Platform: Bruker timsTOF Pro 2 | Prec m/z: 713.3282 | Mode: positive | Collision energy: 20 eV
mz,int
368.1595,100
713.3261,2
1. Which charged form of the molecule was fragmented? [2M+Na]+
2. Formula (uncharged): C18H23N3O4
